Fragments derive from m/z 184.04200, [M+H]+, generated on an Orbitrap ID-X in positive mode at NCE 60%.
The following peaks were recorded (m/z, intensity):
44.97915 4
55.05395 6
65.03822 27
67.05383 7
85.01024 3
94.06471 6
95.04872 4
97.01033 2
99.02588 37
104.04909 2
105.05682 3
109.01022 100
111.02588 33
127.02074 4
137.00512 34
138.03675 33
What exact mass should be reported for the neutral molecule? 183.0354. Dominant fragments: 138.03675 C7H8NS+, 137.00512 C7H5OS+, 111.02588 C6H7S+, 109.01022 C6H5S+, 99.02588 C5H7S+. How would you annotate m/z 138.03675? C7H8NS+. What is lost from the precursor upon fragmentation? CH2O2 (formic acid (or H2O + CO)) to 138.03675, C2H5NO2 (glycine) to 109.01022. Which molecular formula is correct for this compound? C8H9NO2S. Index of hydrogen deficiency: 5. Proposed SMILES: O=C(O)C1NCCc2sccc21.
